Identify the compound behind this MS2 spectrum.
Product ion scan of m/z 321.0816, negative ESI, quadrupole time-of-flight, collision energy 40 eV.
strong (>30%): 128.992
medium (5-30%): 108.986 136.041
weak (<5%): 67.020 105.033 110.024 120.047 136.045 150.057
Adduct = [M-H]-
Formula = C16H16ClFN2O2
Smiles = c1cc(C(=O)NC2CCN(C)C2c2ccc(Cl)c(F)c2)co1
